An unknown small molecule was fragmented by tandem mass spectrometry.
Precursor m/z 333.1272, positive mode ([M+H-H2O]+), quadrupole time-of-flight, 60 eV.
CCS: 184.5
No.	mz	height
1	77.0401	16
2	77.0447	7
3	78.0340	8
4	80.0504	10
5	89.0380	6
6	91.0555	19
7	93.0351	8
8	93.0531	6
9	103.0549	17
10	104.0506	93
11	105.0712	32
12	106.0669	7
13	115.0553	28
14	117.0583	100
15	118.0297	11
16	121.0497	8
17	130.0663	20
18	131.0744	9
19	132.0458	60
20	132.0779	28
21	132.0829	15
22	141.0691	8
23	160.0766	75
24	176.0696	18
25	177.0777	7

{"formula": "C17H22N2O4S", "smiles": "O=C1CCCN1c1ccc(S(=O)(=O)N2CCC(O)(C3CC3)C2)cc1"}
